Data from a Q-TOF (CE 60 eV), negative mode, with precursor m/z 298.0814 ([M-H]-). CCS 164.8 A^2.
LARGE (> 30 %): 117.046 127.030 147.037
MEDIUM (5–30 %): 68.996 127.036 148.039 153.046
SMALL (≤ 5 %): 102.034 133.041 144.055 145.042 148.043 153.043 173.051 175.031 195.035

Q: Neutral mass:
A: 299.0882
Q: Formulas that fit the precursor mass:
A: C13H12F3N3O2 (+1.7 ppm), C10H16ClF6N (+3.8 ppm), C16H11F2N3O (+5.5 ppm); 39 CHNOPSFCl formulas within 10 ppm
Q: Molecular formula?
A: C13H12F3N3O2
Q: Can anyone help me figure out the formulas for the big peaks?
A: 175.031 C9H4FN2O-; 153.046 C10H5N2-; 147.037 C8H4FN2-; 127.030 C8H3N2-; 117.046 C7H5N2-; 68.996 CF3-
Q: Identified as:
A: 3-methyl-N-{2-[(2,2,2-trifluoroethyl)amino]phenyl}-1,2-oxazole-5-carboxamide
Q: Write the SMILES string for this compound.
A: Cc1cc(C(=O)Nc2ccccc2NCC(F)(F)F)on1
